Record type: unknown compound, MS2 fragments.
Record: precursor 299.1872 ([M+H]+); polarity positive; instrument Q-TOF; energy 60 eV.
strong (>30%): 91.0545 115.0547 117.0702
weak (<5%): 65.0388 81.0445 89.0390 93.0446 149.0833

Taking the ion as [M+H]+, the neutral mass is 299.1872 - 1.0073 = 298.1799 Da.
Formula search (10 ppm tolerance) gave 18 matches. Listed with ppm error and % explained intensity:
C17H22N4O +1.9 ppm, 100%
C14H23FN4O2 -1.9 ppm, 55%
C15H27N2O2P -3.7 ppm, 55%
C10H19FN10 +7.1 ppm, 100%
C14H26N4OS -9.4 ppm, 55%
Fragment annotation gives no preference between C17H22N4O and C10H19FN10; C17H22N4O is the formula (+1.9 ppm, RDBE 9).
Interpretation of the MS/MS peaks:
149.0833 C7H9N4+, loss of C10H14O
117.0702 C9H9+, loss of C8H14N4O
115.0547 C9H7+, loss of C8H16N4O
91.0545 C7H7+, loss of C10H16N4O; benzyl/tropylium
Proposed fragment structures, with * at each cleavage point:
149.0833 *C1CC(c2nc(C)n[nH]2)N(*)C1
117.0702 *CC=Cc1ccccc1
115.0547 *CC=Cc1ccccc1
Everything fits C1C(OC)CC(c2nc(C)n[nH]2)N1CC=Cc1ccccc1, a C17H22N4O molecule.
Record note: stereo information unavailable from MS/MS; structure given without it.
